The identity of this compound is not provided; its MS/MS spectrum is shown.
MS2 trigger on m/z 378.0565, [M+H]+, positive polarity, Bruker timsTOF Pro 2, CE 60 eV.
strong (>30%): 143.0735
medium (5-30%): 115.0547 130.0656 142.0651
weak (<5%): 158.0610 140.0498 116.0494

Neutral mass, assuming [M+H]+: 378.0565 - 1.0073 = 377.0492 Da.
Accurate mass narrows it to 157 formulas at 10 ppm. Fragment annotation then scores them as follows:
C15H11N3O9 -0.8 ppm, 100%
C11H7F4N7O4 -0.9 ppm, 100%
C18H16ClNO4S +1.0 ppm, 100%
C21H13Cl2N3 +1.5 ppm, 100%
Coverage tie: C18H16ClNO4S and C15H11N3O9. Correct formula C18H16ClNO4S, mass error +1.0 ppm, RDBE 11.
Main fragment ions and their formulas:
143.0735 C10H9N+, loss of C8H8ClO4S
142.0651 C10H8N+, loss of C8H9ClO4S
Suggested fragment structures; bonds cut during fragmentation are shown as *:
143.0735 *Nc1cccc2ccccc12
142.0651 *Nc1cccc2ccccc12
Conclusion: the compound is COc1cc(S(=O)(=O)Nc2cccc3ccccc23)c(OC)cc1Cl, formula C18H16ClNO4S.
